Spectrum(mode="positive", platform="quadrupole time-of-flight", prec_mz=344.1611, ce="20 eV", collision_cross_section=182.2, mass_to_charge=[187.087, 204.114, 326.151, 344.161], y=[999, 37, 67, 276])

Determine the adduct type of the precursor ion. [M+H]+
What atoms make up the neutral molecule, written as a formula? C18H21N3O4
Product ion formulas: 326.151 C18H20N3O3+, 204.114 C11H14N3O+, 187.087 C11H11N2O+
Top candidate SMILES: COc1ccc(-n2ccc(CNC(=O)C3CCC(C(=O)O)C3)n2)cc1
